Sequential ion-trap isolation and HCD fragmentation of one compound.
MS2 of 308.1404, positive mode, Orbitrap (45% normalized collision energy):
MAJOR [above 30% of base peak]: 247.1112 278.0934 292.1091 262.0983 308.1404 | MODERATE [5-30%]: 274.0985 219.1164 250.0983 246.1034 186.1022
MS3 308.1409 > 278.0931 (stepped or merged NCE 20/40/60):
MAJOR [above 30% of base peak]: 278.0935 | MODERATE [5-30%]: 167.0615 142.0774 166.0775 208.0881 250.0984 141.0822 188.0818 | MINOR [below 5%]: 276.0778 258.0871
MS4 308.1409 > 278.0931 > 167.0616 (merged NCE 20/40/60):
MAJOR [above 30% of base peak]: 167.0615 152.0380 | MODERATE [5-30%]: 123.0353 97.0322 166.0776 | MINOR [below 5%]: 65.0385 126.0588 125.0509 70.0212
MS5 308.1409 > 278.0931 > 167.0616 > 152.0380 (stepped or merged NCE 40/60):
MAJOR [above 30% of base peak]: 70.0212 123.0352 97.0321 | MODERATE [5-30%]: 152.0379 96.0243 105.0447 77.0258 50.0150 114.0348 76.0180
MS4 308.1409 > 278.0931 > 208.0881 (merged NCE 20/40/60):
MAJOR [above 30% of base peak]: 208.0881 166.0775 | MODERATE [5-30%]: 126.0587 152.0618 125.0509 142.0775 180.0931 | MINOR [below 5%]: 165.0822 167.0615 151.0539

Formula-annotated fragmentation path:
C15H19FN3O3+ -(C2H6)-> C13H13FN3O3+
{"adduct": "[M+H]+", "formula": "C15H18FN3O3", "smiles": "CCc1ncnc(Nc2cc(OC)c(OC)c(OC)c2)c1F"}
